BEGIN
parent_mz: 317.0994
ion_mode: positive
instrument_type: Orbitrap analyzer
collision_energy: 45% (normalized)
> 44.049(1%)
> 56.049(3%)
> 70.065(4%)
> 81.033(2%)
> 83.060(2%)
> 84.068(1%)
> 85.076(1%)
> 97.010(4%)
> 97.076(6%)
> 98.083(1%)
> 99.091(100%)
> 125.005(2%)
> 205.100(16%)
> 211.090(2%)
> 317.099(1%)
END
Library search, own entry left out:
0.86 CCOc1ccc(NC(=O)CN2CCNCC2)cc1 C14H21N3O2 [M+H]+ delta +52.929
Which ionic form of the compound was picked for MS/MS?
[M+H]+
MolecularFormula:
C13H20N2O3S2
Annotate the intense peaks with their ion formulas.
205.100 C8H17N2O2S+, 99.091 C5H11N2+, 97.076 C5H9N2+
SMILES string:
c1csc(C(=O)CN2CCN(S(=O)(=O)CCC)CC2)c1
